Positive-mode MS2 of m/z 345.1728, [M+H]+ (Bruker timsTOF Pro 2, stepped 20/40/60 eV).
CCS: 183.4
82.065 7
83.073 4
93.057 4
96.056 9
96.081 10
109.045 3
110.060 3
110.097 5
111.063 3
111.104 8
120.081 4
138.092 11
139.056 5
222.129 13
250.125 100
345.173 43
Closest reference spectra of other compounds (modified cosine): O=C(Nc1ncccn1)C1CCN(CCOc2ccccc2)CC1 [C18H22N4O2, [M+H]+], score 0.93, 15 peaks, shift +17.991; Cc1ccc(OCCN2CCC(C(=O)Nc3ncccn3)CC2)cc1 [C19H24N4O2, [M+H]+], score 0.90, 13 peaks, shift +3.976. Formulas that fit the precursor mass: C11H21FN10S (0.0 ppm), C18H21FN4O2 (+1.9 ppm), C10H28N6O3S2 (-2.6 ppm), C12H23F3N4O4 (-4.7 ppm), C21H20N4O (+5.3 ppm); 56 CHNOPSFCl formulas within 10 ppm. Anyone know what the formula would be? C18H21FN4O2. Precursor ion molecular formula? C18H22FN4O2+. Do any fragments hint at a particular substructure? 109.045 = fluorobenzyl. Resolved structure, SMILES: O=C(Nc1ncccn1)C1CCN(CCOc2cccc(F)c2)CC1.
